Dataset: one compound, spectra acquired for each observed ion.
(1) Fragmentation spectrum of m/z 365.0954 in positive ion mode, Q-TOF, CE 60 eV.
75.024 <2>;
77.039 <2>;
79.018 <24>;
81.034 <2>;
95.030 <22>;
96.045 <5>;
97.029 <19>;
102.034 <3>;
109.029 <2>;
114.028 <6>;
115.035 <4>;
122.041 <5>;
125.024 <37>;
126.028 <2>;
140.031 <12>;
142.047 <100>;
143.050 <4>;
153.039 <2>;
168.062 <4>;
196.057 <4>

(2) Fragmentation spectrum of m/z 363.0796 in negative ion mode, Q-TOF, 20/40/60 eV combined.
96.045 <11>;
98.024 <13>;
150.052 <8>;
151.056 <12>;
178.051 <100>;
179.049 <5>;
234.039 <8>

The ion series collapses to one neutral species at 364.0881 from 365.0954 as [M+H]+; 364.0869 from 363.0796 as [M-H]-.
Formula	C17H14F2N2O5
Fragments	from the [M+H]+ precursor, 142.047 C7H6F2N+, 140.031 C7H4F2N+, 125.024 C6H5O3+, 97.029 C5H5O2+, 79.018 C5H3O+
Smiles	c1cc(F)cc(F)c1N1CC(C(=O)NCc2ccc(C(=O)O)o2)CC1=O
